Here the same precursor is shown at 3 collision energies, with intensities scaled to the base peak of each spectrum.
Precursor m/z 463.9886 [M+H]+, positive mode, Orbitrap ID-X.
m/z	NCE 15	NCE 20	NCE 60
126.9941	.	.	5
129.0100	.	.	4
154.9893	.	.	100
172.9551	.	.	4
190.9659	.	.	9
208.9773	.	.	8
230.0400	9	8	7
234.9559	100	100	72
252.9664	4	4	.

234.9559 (C7H5ClO5P+) rules the low-energy spectrum, and 154.9893 (C6H4O3P+) rules the high-energy one.
fragments	234.9559 C7H5ClO5P+; 154.9893 C6H4O3P+
formula	C15H9ClF6NO5P
smiles	O=C(Nc1cc(C(F)(F)F)cc(C(F)(F)F)c1)c1cc(Cl)ccc1OP(=O)(O)O
